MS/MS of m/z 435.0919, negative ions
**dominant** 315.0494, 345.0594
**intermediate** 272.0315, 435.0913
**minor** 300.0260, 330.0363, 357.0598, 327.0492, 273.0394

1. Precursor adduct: [M-H]-
2. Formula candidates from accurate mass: C14H24ClF6O4P (-3.0 ppm), C20H20O11 (-3.2 ppm), C19H18ClF5N2O2 (+3.4 ppm); 152 CHNOPSFCl formulas within 5 ppm
3. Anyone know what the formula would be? C20H20O11
4. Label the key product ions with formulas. 345.0594 C17H13O8-, 315.0494 C16H11O7-, 272.0315 C14H8O6-
5. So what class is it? 1-benzopyrans
6. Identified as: Irisxanthone
7. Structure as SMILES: COc1c(O)ccc2c(=O)c3c(O)c(C4OC(CO)C(O)C(O)C4O)c(O)cc3oc12
8. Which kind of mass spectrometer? Orbitrap ID-X
9. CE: NCE 30
